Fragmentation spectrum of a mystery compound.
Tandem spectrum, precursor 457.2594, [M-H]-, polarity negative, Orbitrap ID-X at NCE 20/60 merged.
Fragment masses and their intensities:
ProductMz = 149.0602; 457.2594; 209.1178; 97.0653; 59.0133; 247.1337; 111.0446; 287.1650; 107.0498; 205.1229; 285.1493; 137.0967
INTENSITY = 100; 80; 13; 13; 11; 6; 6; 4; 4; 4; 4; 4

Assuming [M-H]-, what neutral mass results? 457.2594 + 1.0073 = 458.2667 Da.
At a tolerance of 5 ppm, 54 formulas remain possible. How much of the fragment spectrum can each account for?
C25H40F2O3S +0.1 ppm, 98%
C27H38O6 -0.4 ppm, 100%
C20H38N6O4S -1.9 ppm, 98%
C21H39N4O5P +1.9 ppm, 98%
C19H36FN8O2P -3.5 ppm, 100%
Parsimony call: C27H38O6 (-0.4 ppm, RDBE 9) beats C19H36FN8O2P, which covers the fragments equally but needs more heteroatom kinds.
Product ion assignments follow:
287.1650 C18H23O3-, loss of C9H14O3
247.1337 C15H19O3-, loss of C12H18O3
209.1178 C12H17O3-, loss of C15H20O3
149.0602 C9H9O2-, loss of C18H28O4
111.0446 C6H7O2-, loss of C21H30O4
97.0653 C6H9O-, loss of C21H28O5
59.0133 C2H3O2-, loss of C25H34O4; acetate or sugar cross-ring ion
Suggested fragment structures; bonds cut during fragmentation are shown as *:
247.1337 *CC(=O)C1=C(*)C(O)CC2C(C)(C)C(=O)CCC12C
209.1178 *C1(C)C(=O)CC(C(C)CCC(=O)O)C1(*)C
111.0446 *C(*)C(C)CCC(=O)O
97.0653 *CCC(=O)C(*)(C)C
NP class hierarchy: Terpenoids > Triterpenoids > Lanostane, Tirucallane and Euphane triterpenoids
Which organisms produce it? Ganoderma lucidum
The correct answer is lucidenic acid A, C27H38O6, SMILES CC(CCC(=O)O)C1CC(=O)C2(C)C3=C(C(=O)CC12C)C1(C)CCC(=O)C(C)(C)C1CC3O.
